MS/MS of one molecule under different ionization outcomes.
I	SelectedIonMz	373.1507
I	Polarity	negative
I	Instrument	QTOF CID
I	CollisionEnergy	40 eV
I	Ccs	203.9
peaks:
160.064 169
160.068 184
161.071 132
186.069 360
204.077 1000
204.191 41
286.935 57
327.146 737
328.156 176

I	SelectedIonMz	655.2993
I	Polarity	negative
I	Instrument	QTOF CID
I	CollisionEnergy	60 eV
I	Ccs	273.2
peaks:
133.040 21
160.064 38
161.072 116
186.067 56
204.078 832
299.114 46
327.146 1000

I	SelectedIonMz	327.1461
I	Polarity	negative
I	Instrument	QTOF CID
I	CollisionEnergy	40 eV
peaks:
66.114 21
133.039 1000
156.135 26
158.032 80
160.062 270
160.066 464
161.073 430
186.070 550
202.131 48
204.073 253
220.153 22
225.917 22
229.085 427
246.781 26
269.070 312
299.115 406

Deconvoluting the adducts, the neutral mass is 328.1525 from 373.1507 as [M+HCOO]-, 328.1533 from 655.2993 as [2M-H]-, 328.1534 from 327.1461 as [M-H]-.
{"formula": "C17H20N4O3", "fragments": "from the [2M-H]- precursor, 327.146 C17H19N4O3-, 299.114 C15H15N4O3-, 204.078 C10H10N3O2-, 186.067 C10H8N3O-, 161.072 C9H9N2O-", "smiles": "CCn1c(=O)[nH]c2cc(C(=O)NC(C)c3c(C)noc3C)ccc21"}
